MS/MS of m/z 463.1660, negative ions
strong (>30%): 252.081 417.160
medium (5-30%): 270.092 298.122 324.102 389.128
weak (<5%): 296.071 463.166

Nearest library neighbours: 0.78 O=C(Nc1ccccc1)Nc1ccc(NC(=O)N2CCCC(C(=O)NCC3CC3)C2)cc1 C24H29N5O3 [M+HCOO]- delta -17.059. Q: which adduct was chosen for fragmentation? [M+HCOO]-. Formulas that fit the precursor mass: C14H25F3N4O7 (+0.6 ppm), C20H26N4O4S (+0.8 ppm), C20H24ClFN6O (-1.5 ppm), C16H30Cl2F2N4O2 (-8.6 ppm); 154 CHNOPSFCl formulas within 10 ppm. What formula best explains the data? C20H26N4O4S. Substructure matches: sulfonamide, urea, benzene ring, pyridine, piperidine. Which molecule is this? 3-({1-[(4-ethoxypyridin-3-yl)sulfonyl]piperidin-2-yl}methyl)-1-phenylurea. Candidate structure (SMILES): CCOc1ccncc1S(=O)(=O)N1CCCCC1CNC(=O)Nc1ccccc1. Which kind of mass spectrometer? Bruker timsTOF Pro 2. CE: 20 eV. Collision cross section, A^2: 208.2.
